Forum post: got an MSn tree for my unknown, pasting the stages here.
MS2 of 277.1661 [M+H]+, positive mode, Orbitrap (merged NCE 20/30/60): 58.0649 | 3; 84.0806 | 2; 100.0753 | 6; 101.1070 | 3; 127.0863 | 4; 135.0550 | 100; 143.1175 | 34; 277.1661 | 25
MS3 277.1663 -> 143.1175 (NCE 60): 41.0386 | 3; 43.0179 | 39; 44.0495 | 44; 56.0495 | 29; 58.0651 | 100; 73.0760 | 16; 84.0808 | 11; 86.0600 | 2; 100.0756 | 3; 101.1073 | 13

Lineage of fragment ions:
C14H21N4O2+ -(C7H6N2O)-> C7H15N2O+
formula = C14H20N4O2
smiles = CC(=O)N1CCCN(C(=O)Nc2ccncc2C)CC1
